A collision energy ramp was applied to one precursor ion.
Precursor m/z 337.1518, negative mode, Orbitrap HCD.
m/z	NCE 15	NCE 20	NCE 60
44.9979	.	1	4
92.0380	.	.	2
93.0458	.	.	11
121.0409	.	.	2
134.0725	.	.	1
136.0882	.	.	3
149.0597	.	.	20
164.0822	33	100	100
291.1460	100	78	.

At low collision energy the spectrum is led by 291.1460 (C14H19N4O3-); at high energy, 164.0822 (C8H10N3O-) takes over.
adduct	[M+HCOO]-
formula	C14H20N4O3
name	N,N-dimethyl-4-{[(3-methyloxolan-3-yl)carbamoyl]amino}pyridine-2-carboxamide
smiles	CN(C)C(=O)c1cc(NC(=O)NC2(C)CCOC2)ccn1
